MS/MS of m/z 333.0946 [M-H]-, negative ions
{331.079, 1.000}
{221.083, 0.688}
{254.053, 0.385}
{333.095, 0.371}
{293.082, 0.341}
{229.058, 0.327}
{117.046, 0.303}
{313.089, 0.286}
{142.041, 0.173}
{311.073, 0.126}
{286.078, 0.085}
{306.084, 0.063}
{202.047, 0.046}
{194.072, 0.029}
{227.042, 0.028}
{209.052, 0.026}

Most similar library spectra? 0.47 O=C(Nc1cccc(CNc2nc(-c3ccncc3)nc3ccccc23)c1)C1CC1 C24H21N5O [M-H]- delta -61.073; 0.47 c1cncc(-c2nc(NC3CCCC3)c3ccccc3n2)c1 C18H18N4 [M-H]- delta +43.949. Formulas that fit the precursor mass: C9H10F4N10 (-2.2 ppm), C19H12F2N4 (-3.4 ppm), C13H25ClF2OS2 (+4.6 ppm); 42 CHNOPSFCl formulas within 5 ppm. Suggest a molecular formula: C19H12F2N4. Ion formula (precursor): C19H11F2N4-. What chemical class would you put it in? Diazines / Pyrimidines and pyrimidine derivatives. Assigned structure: Fc1ccc(Nc2nc(-c3ccncc3)nc3ccccc23)cc1F. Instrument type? Orbitrap ID-X. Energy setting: NCE 60%.
